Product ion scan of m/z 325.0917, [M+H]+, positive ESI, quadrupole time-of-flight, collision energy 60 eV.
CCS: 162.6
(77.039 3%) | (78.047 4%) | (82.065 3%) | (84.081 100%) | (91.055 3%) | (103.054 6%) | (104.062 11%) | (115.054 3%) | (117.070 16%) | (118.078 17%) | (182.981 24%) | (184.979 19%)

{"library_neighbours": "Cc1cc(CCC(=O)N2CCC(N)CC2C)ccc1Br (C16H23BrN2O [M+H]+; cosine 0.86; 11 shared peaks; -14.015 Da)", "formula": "C15H21BrN2O", "precursor_ion": "C15H22BrN2O+", "smiles": "Cc1cc(CCC(=O)N2CCCC(N)C2)ccc1Br", "name": "1-(3-aminopiperidin-1-yl)-3-(4-bromo-3-methylphenyl)propan-1-one"}
